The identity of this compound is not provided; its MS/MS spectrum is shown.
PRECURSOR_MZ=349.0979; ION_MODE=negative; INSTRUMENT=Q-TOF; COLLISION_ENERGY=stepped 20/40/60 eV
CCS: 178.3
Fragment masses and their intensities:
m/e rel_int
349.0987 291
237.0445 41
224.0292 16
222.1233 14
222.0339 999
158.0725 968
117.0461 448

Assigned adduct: [M-H]-. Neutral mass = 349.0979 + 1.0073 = 350.1052 Da.
Formula: C15H18N4O4S, +0.9 ppm, RDBE 9 (one of 101 candidates at 10 ppm).
Which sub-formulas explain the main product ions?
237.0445 C9H9N4O2S-, loss of C6H8O2
222.0339 C9H8N3O2S-, loss of C6H9NO2
158.0725 C9H8N3-, loss of C6H9NO4S
Matched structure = 2-methyl-1-{[5-methyl-1-(pyridin-2-yl)-1H-pyrazol-4-yl]sulfonyl}pyrrolidine-2-carboxylic acid, C15H18N4O4S, Cc1c(S(=O)(=O)N2CCCC2(C)C(=O)O)cnn1-c1ccccn1
